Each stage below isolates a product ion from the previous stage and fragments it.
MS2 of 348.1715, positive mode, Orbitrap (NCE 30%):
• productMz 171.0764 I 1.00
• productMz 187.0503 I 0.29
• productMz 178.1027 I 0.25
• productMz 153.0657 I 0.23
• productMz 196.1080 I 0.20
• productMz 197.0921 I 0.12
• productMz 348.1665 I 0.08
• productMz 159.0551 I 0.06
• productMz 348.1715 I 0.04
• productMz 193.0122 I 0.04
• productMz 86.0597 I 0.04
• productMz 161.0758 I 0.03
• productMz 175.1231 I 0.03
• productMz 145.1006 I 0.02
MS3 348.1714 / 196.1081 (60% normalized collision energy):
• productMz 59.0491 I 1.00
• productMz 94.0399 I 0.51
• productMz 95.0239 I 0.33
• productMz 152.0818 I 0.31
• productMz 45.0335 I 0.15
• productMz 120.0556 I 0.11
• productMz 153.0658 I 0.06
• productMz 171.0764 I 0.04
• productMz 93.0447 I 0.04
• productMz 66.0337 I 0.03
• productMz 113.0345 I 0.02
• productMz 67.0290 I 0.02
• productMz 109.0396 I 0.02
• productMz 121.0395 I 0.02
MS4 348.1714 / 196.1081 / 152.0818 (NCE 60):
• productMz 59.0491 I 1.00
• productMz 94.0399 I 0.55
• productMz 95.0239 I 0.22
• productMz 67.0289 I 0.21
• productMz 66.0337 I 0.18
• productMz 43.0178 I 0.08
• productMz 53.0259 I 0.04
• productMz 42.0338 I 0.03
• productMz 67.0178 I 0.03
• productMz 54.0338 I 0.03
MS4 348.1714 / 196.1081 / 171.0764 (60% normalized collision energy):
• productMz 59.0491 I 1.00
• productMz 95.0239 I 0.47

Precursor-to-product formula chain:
C18H23FN3O3+, minus C9H9FO gives C9H14N3O2+, minus C2H4O gives C7H10N3O+
What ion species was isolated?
[M+H]+
Top-ranked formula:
C18H22FN3O3
Structure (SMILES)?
c1(C(=O)N2CCOC(c3cccc(F)c3)C2C)ccn(CCOC)n1
